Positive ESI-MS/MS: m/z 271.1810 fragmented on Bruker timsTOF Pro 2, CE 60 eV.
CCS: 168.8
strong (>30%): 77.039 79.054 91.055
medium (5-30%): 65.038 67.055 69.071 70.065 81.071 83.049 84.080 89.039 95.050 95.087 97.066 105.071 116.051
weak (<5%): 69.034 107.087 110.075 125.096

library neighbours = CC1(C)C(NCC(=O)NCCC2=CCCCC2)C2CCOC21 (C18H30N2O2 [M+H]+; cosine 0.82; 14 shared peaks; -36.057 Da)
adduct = [M+H]+
candidate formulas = C9H24ClFN6 (+0.8 ppm), C17H22N2O (+1.9 ppm), C12H22F4N2 (+6.7 ppm); 10 CHNOPSFCl formulas within 10 ppm
formula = C17H22N2O
smiles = CN(Cc1ccc(C#N)cc1)C1C2CCOC2C1(C)C
